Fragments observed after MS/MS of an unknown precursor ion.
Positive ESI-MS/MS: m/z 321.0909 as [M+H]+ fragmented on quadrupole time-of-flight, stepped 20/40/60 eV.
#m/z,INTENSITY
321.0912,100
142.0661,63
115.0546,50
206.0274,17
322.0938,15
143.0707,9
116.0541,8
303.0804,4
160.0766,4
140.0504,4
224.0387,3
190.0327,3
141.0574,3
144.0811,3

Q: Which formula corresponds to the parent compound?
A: C15H16N2O4S
Q: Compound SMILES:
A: Cc1cnc2c(S(=O)(=O)N3CCC(C(=O)O)C3)cccc2c1
